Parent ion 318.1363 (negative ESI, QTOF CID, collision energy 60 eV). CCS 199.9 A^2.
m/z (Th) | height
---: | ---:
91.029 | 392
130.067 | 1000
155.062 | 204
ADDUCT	[M-H]-
FORMULA	C18H17N5O
SMILES	Cc1ccc2cc(C(=O)NCCc3nnc4ccccn34)[nH]c2c1
